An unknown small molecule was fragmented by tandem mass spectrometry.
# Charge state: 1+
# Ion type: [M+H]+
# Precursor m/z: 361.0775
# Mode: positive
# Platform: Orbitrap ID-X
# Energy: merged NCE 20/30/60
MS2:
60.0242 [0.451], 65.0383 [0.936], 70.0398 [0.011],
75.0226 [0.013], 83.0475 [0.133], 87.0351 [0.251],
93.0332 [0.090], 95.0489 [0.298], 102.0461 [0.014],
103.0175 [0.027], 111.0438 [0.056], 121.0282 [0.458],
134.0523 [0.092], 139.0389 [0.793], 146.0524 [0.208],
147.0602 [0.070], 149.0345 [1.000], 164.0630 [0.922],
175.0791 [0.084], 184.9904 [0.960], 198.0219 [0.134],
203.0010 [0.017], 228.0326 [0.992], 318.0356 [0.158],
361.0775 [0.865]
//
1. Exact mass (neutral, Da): 360.0704
2. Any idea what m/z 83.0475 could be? C3H5N3+
3. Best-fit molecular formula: C13H14F2N4O4S
4. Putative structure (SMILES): CN(Cc1ncnn1CC(F)F)S(=O)(=O)c1ccc(C(=O)O)cc1
5. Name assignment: 4-({[1-(2,2-difluoroethyl)-1H-1,2,4-triazol-5-yl]methyl}(methyl)sulfamoyl)benzoic acid
